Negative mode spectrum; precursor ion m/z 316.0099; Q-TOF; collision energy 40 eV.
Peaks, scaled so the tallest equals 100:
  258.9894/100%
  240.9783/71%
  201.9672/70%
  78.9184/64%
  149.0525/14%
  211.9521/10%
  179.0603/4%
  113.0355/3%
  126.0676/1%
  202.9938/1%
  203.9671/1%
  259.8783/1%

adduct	[M-H]-
formula	C11H13BrFN3O2
smiles	CNC(=O)NCC(=O)Nc1cc(Br)c(F)cc1C
name	N-(5-bromo-4-fluoro-2-methylphenyl)-2-[(methylcarbamoyl)amino]acetamide
